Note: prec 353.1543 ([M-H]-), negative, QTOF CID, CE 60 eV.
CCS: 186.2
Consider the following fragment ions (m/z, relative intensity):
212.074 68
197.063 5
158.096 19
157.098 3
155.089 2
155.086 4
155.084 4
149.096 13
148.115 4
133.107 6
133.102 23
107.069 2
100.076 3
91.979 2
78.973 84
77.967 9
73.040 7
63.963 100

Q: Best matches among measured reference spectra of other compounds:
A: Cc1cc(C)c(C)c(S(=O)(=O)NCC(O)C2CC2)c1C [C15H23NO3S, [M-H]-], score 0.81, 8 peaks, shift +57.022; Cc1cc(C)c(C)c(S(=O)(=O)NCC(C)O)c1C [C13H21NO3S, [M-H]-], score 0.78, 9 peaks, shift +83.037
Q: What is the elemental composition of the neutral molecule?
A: C17H26N2O4S
Q: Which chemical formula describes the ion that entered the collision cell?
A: C17H25N2O4S-
Q: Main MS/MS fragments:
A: 212.074 C10H14NO2S-, 133.102 C10H13-, 78.973 HNO2S-, 77.967 NO2S-, 63.963 O2S-
Q: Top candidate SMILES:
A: Cc1cc(C)c(C)c(S(=O)(=O)NCC(=O)NCC2CCCO2)c1C
